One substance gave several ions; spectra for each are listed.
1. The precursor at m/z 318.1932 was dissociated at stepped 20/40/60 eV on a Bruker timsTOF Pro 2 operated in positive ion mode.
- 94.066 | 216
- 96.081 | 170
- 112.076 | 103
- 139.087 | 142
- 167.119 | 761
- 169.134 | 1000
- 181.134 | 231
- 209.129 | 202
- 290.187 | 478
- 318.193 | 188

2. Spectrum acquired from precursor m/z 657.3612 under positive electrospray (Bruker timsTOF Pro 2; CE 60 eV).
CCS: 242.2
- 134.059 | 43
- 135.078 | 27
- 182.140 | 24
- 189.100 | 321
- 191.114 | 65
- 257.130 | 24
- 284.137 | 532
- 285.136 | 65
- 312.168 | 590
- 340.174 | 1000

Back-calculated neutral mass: 317.1859 from 318.1932 as [M+H]+, 317.1860 from 657.3612 as [2M+Na]+.
Formula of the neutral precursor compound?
C16H23N5O2
What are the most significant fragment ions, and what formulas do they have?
from the [2M+Na]+ precursor, 340.174 C16H23N5NaO2+; 189.100 C9H14N2NaO+; 134.059 C6H9NNaO+
What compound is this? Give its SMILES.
CN1CCC2(CCN(C(=O)Cn3cc(C4CC4)nn3)CC2)C1=O
State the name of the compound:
8-[2-(4-cyclopropyl-1H-1,2,3-triazol-1-yl)acetyl]-2-methyl-2,8-diazaspiro[4.5]decan-1-one
